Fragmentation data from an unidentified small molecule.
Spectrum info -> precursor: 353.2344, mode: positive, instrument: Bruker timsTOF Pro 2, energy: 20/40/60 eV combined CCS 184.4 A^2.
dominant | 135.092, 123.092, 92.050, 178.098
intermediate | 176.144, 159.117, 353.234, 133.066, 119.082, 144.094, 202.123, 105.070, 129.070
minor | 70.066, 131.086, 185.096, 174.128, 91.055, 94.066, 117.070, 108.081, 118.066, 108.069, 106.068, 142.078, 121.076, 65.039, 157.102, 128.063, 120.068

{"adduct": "[M+H]+", "formula": "C21H28N4O", "smiles": "Cc1cccc(C)c1C1CCCN1C(=O)NCc1cccnc1N(C)C", "name": "N-{[2-(dimethylamino)pyridin-3-yl]methyl}-2-(2,6-dimethylphenyl)pyrrolidine-1-carboxamide"}
